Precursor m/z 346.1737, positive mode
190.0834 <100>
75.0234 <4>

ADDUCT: [M+H]+
FORMULA: C16H22F3N3O2
PRECURSOR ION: C16H23F3N3O2+
FRAGMENTS: 190.0834 C9H11F3N+; 75.0234 C6H3+
SMILES: C(C)(C)(C)C(NC(N)=O)C(=O)N(C)Cc1ccccc1C(F)(F)F
NAME: 2-(carbamoylamino)-N,3,3-trimethyl-N-{[2-(trifluoromethyl)phenyl]methyl}butanamide
INSTRUMENT: Bruker timsTOF Pro 2
COLLISION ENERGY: 20 eV
CCS: 248.2
